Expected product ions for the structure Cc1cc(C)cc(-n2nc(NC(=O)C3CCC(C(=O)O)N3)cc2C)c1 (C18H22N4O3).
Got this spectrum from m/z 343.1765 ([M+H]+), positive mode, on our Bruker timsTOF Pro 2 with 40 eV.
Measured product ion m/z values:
major, >30%: 202.1346 [C12H16N3+]
moderate, 5-30%: 68.0505 [C4H6N+]	114.0556 [C5H8NO2+]	161.1079
minor, <5%: 145.0900	158.0973	160.1124	185.1071 [C12H13N2+]	212.1186 [C13H14N3+]
